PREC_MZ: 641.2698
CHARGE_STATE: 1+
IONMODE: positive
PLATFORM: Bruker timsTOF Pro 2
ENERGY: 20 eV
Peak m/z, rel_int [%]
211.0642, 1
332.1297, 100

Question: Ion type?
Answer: [2M+Na]+
Question: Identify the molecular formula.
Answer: C16H23NO3S
Question: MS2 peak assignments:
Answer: 332.1297 C16H23NNaO3S+
